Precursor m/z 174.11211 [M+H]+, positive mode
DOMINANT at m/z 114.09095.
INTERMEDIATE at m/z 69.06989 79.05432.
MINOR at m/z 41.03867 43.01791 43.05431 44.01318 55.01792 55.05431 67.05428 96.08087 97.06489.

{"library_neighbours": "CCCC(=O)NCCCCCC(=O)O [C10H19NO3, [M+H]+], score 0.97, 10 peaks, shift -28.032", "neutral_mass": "173.1052", "formula": "C8H15NO3", "neutral_losses": "C2H4O2 (acetic acid) to 114.09095", "class": "Lipids and lipid-like molecules > Fatty Acyls > Fatty acids and conjugates", "smiles": "CC(=O)NCCCCCC(=O)O", "name": "6-Acetamidohexanoic acid", "instrument": "Orbitrap ID-X", "collision_energy": "stepped or merged NCE 15/20/60"}
